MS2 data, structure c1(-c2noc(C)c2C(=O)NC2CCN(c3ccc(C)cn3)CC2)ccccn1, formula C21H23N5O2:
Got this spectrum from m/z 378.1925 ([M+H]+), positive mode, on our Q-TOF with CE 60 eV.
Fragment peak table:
m/z;I(rel)
78.0344;30
92.0500;29
94.0653;2
117.0465;20
121.0768;100
132.0686;3
133.0770;4
145.0404;36
145.0765;3
146.0842;2
147.0926;24
159.0927;4
160.1003;3
173.1079;3
175.1238;6
187.0509;7
